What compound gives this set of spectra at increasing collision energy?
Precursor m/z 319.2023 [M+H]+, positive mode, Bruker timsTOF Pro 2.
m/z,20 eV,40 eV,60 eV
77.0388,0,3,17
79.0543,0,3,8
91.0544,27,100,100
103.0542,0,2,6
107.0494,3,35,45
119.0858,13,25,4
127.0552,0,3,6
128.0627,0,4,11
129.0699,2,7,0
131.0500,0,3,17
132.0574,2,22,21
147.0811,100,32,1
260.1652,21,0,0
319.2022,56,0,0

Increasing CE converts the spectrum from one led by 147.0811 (C10H11O+) to one led by 91.0544 (C7H7+).
FORMULA	C18H26N2O3
SMILES	CNC(=O)C1(COC)CCCN1Cc1ccccc1OC1CC1
